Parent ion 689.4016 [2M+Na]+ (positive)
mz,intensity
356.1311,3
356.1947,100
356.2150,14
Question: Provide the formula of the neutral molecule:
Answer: C18H27N3O3
Question: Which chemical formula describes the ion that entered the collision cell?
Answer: C36H54N6NaO6+
Question: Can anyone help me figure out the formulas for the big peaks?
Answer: 356.1947 C18H27N3NaO3+
Question: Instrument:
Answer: Bruker timsTOF Pro 2
Question: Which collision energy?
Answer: 20 eV
Question: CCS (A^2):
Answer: 263.7
